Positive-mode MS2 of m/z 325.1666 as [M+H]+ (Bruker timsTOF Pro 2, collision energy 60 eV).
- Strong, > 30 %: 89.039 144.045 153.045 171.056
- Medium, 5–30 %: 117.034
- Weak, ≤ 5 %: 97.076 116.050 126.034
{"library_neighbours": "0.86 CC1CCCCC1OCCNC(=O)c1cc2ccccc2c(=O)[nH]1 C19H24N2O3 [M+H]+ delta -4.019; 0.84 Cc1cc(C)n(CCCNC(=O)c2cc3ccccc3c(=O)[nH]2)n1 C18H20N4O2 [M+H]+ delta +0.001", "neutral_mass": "324.1586", "formula": "C18H20N4O2", "fragments": "171.056 C10H7N2O+, 153.045 C10H5N2+, 144.045 C9H6NO+", "smiles": "Cc1cc(C)n(CC(C)NC(=O)c2cc3ccccc3c(=O)[nH]2)n1"}
